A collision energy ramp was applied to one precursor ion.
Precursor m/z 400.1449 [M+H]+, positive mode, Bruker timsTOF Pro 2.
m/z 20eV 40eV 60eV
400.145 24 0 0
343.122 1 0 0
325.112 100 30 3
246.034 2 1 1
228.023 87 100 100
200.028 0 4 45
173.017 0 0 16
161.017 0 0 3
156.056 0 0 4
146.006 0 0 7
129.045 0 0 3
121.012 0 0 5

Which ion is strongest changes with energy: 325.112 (C17H17N4OS+) at the low end, 228.023 (C11H6N3OS+) at the high end.
{"formula": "C19H21N5O3S", "smiles": "C1CCN(C(=O)c2cnn3c(-c4cccs4)ccnc23)C(COC(=O)NC)C1"}
